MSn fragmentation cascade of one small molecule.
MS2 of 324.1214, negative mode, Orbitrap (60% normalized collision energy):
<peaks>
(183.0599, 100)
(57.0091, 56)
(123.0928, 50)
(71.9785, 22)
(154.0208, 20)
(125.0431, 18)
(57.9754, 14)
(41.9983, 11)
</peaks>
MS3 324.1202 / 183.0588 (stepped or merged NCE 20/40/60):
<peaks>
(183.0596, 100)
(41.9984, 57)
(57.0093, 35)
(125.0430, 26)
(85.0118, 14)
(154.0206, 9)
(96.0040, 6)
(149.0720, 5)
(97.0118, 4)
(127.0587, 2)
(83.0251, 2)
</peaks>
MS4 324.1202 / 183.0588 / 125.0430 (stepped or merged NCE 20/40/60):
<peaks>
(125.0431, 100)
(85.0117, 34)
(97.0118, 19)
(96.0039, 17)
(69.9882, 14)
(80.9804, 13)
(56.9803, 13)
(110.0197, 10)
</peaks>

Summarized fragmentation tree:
C15H22N3OS2-, minus C7H11NS gives C8H11N2OS-, minus CH2N2O gives C7H9S-
What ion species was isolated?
[M-H]-
Suggest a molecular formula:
C15H23N3OS2
Give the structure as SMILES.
CCc1c(C(=O)NNC(=S)NC2CCCCC2)csc1C
